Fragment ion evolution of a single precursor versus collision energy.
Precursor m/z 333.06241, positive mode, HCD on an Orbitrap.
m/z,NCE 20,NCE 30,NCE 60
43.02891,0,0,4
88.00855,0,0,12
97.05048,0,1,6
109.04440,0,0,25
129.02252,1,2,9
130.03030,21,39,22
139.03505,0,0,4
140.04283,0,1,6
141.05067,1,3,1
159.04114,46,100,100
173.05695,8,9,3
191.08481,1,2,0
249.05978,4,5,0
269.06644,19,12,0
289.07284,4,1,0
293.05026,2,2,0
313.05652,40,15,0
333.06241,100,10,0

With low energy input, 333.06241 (C12H12F3N4O2S+) is the prominent product ion; with high energy input, 159.04114 (C8H6F3+) is.
{"adduct": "[M+H]+", "fragments": "313.05652 C12H11F2N4O2S+, 269.06644 C11H11F2N4S+, 159.04114 C8H6F3+, 109.04440 C7H6F+", "formula": "C12H11F3N4O2S", "smiles": "COC(=O)Nc1nc(SCc2cccc(C(F)(F)F)c2)n[nH]1"}
